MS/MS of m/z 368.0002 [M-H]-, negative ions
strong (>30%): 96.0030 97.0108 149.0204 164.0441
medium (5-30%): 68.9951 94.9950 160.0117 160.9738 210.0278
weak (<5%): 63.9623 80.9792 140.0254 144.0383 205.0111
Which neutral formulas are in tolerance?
C11H10F3N3O4S2 (+2.7 ppm), C11H10F2NO9P (+3.7 ppm), C10H6F3N3O9 (+5.0 ppm); 159 CHNOPSFCl formulas within 10 ppm
Write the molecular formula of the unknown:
C11H10F3N3O4S2
Translate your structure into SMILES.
OC(=O)c1cc(S(=O)(=O)Nc2cn(C)nc2C(F)(F)F)c(C)s1
Instrument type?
Bruker timsTOF Pro 2
Collision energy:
60 eV
CCS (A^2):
171.1
